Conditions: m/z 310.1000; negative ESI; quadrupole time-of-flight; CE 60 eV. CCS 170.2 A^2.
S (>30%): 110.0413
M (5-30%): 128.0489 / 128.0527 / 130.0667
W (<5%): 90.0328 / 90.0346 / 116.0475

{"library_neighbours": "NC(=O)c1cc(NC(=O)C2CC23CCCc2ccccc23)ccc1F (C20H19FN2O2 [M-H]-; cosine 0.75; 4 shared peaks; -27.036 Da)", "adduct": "[M-H]-", "candidate_formulas": "C9H16ClF2N7O (-0.1 ppm), C17H14FN3O2 (+0.9 ppm), C9H18F5N3OS (-5.8 ppm), C9H19ClFN7S (-7.2 ppm); 39 CHNOPSFCl formulas within 10 ppm", "formula": "C17H14FN3O2", "fragments": "130.0667 C9H8N-; 128.0489 C9H6N-; 110.0413 C6H5FN-", "smiles": "NC(=O)c1cc(NC(=O)Cc2c[nH]c3ccccc23)ccc1F", "name": "2-fluoro-5-[2-(1H-indol-3-yl)acetamido]benzamide"}
